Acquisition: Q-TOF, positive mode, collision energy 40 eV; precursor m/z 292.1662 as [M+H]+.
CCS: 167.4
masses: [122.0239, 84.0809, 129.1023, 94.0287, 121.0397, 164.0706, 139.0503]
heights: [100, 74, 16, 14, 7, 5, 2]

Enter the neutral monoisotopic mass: 291.1583. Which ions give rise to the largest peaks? 129.1023 C6H13N2O+, 122.0239 C6H4NO2+, 121.0397 C6H5N2O+, 94.0287 C5H4NO+, 84.0809 C5H10N+. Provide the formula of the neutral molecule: C15H21N3O3. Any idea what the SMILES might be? C1CCC(NC(=O)c2cccnc2OC(C)C)C(=O)NC1.
